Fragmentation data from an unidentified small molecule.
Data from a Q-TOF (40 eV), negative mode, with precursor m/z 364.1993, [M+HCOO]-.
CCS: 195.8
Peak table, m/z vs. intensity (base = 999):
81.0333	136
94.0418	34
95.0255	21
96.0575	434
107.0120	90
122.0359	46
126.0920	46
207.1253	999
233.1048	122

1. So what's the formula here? C16H25N5O2
2. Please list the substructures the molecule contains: amide, urea, pyrazole, prenyl
3. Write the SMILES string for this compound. CC(C)=CCNC(=O)Nc1cnn(CC(=O)NC2CCCC2)c1
